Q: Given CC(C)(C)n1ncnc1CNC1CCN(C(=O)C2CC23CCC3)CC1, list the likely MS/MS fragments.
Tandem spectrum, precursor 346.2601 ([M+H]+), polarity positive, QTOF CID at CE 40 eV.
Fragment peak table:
m=70.065 h=9
m=79.054 h=27
m=81.070 h=76
m=84.081 h=52
m=99.067 h=35
m=109.065 h=100
m=113.108 h=14
m=182.141 h=67
m=192.139 h=18
m=290.197 h=12
